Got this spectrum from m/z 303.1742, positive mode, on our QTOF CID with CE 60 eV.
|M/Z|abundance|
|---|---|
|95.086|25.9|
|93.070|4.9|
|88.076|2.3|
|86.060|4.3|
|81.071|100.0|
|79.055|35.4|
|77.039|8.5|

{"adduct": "[M+H]+", "candidate_formulas": "C22H22O (-0.5 ppm), C14H26N2O3S (+1.7 ppm), C9H21F3N6O2 (-2.9 ppm); 19 CHNOPSFCl formulas within 10 ppm", "formula": "C14H26N2O3S", "smiles": "CC1(C)C2CCC1(C)C(NS(=O)(=O)N1CCOCC1)C2"}
